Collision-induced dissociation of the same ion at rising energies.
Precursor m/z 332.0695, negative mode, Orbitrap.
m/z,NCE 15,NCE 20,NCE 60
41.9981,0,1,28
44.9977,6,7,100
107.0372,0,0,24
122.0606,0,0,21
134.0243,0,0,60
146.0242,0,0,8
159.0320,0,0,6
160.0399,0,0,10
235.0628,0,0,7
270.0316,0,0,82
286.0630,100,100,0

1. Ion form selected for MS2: [M+HCOO]-
2. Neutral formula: C16H14ClNO2
3. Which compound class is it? Phenylpropanoids and polyketides > Cinnamic acids and derivatives > Cinnamic acid amides
4. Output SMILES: COc1cccc(NC(=O)C=Cc2ccc(Cl)cc2)c1
